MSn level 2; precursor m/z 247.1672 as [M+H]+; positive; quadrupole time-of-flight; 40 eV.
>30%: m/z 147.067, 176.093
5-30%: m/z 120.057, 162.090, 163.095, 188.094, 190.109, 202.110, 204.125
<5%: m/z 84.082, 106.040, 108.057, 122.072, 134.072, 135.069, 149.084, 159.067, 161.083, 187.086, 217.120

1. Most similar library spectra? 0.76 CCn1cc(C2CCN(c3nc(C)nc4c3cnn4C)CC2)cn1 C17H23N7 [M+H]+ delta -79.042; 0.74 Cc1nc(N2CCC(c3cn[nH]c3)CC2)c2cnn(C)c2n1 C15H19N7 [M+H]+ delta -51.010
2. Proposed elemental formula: C12H18N6
3. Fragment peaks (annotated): 188.094 C9H10N5+, 176.093 C8H10N5+, 147.067 C7H7N4+
4. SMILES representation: Cc1nc(N2CC(N(C)C)C2)c2cnn(C)c2n1
5. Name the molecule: 1-{1,6-dimethyl-1H-pyrazolo[3,4-d]pyrimidin-4-yl}-N,N-dimethylazetidin-3-amine
